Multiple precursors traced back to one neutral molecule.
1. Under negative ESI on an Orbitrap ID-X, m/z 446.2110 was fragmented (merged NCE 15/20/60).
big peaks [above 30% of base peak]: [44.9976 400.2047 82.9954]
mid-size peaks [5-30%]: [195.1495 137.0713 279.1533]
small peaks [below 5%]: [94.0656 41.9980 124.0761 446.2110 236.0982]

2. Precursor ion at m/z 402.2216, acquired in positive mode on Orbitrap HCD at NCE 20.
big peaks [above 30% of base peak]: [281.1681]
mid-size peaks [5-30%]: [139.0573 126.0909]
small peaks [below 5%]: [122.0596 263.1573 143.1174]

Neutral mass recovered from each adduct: 401.2128 from 446.2110 as [M+HCOO]-; 401.2143 from 402.2216 as [M+H]+.
formula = C22H31N3O2S
fragments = from the [M+HCOO]- precursor, 400.2047 C22H30N3O2S-, 279.1533 C15H23N2OS-, 195.1495 C11H19N2O-, 137.0713 C7H9N2O-, 82.9954 C4H3S-
smiles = Cc1cc(C)c(C(=O)N2CCC(CC(=O)NC(c3cccs3)C(C)C)CC2)[nH]1
name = 2-[1-(3,5-DIMETHYL-1H-PYRROLE-2-CARBONYL)PIPERIDIN-4-YL]-N-[2-METHYL-1-(THIOPHEN-2-YL)PROPYL]ACETAMIDE
